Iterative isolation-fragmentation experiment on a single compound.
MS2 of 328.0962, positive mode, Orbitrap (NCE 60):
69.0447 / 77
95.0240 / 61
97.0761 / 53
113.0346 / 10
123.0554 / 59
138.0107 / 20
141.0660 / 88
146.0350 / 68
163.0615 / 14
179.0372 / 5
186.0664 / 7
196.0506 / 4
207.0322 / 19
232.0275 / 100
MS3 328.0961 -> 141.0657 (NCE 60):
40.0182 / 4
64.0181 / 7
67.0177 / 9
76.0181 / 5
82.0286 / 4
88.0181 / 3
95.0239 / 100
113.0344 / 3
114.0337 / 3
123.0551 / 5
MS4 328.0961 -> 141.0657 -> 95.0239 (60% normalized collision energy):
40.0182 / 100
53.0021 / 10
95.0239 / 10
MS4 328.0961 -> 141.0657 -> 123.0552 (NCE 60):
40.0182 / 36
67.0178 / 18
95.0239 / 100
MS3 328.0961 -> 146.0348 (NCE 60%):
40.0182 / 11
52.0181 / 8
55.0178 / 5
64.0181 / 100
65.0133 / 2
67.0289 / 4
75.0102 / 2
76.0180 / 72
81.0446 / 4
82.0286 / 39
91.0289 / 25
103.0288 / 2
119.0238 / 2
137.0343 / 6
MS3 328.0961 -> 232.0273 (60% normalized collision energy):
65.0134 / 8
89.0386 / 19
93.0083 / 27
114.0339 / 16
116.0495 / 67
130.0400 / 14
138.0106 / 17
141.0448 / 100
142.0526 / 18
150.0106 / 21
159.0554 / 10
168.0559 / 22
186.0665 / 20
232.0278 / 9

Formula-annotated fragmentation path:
C16H15ClN5O+ -(C5H8N2)-> C11H7ClN3O+
Q: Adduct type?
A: [M+H]+
Q: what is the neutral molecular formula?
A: C16H14ClN5O
Q: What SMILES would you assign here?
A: CCn1ccc(C(=O)Nc2cnc(-c3cccc(Cl)c3)nc2)n1
